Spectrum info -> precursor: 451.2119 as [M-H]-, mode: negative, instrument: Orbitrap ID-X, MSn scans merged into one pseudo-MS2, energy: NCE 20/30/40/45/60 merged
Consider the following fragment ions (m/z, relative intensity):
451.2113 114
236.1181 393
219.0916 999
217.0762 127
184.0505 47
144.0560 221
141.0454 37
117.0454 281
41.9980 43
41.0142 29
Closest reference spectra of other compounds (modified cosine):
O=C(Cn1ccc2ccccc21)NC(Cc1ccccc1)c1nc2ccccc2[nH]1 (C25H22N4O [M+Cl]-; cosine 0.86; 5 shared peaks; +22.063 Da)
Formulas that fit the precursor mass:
C19H33F5O6 (-1.2 ppm), C19H34ClFN4O5 (-2.2 ppm), C21H37ClO8 (+3.3 ppm), C28H28N4O2 (-4.5 ppm), C21H30F2N6OS (+4.8 ppm); 79 CHNOPSFCl formulas within 5 ppm
Write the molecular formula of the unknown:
C28H28N4O2
MS2 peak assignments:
236.1181 C15H14N3-, 219.0916 C15H11N2-, 117.0454 C7H5N2-
Which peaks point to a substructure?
41.9980 = cyanate
Translate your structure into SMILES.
CC(C)C(C(=O)NC(Cc1ccccc1)c1nc2ccccc2[nH]1)N1Cc2ccccc2C1=O
